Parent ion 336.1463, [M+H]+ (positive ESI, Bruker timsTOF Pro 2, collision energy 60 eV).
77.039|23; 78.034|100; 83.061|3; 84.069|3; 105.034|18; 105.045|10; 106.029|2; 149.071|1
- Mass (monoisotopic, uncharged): 335.1382
- Formula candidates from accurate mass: C13H20F3N5S (-0.4 ppm), C18H17N5O2 (+2.4 ppm), C13H23FN3O4P (-6.0 ppm); 49 CHNOPSFCl formulas within 10 ppm
- Candidate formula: C18H17N5O2
- Fragmentation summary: 105.045 C6H5N2+; 78.034 C5H4N+; 77.039 C6H5+
- Elucidated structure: c1ccccc1-c1nc(N2CCN(C(=O)c3ccccn3)CC2)no1
